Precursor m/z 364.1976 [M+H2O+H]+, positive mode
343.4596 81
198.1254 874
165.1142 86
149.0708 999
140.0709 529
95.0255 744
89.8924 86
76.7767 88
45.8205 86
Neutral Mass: 345.1801
Formula: C17H23N5O3
Precursor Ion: C17H26N5O4+
Smiles: CNC(=O)C1CC(=O)N(C2CN(C(=O)c3cnn(CC4CC4)c3)C2)C1
Name: 1-{1-[1-(cyclopropylmethyl)-1H-pyrazole-4-carbonyl]azetidin-3-yl}-N-methyl-5-oxopyrrolidine-3-carboxamide
Instrument: Bruker timsTOF Pro 2
Collision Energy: 20/40/60 eV combined
Ccs: 187.4
